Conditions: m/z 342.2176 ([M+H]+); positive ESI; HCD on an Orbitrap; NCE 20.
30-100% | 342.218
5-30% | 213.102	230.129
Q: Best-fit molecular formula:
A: C20H27N3O2
Q: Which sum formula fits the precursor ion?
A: C20H28N3O2+
Q: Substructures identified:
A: amide; alcohol; benzene ring
Q: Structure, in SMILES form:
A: CCc1nc2ccc(C(=O)NC3CCC(CO)CC3)cc2nc1CC
